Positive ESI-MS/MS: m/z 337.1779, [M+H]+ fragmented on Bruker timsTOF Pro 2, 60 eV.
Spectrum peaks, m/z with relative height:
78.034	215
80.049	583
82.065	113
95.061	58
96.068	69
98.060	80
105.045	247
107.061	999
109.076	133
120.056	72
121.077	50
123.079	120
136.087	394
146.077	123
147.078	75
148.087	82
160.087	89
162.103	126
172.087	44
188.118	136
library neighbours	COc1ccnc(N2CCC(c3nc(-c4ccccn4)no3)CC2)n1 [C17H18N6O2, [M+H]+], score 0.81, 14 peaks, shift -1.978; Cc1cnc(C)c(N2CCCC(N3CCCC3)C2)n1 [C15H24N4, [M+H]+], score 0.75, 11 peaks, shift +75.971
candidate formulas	C18H20N6O (+2.3 ppm), C18H28N2S2 (+3.7 ppm), C23H22F2 (+5.0 ppm), C17H24N2O5 (+6.3 ppm), C17H27F3OS (-8.5 ppm); 39 CHNOPSFCl formulas within 10 ppm
formula	C18H20N6O
smiles	Cc1cnc(C)c(N2CCC(c3nc(-c4ccccn4)no3)CC2)n1
name	2,5-dimethyl-3-{4-[3-(pyridin-2-yl)-1,2,4-oxadiazol-5-yl]piperidin-1-yl}pyrazine
